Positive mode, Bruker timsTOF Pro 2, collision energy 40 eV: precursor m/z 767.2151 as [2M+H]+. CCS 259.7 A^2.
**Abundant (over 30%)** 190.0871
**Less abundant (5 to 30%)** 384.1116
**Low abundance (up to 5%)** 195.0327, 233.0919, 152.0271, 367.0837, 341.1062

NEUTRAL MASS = 383.1037
FORMULA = C20H18ClN3O3
GROUPS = amide; carbamate; benzene ring; indole; aryl chloride
NAME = 5-chloro-N-{1-[3-(2-oxo-1,3-oxazolidin-3-yl)phenyl]ethyl}-1H-indole-2-carboxamide
SMILES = c1cc2[nH]c(C(=O)NC(C)c3cccc(N4CCOC4=O)c3)cc2cc1Cl
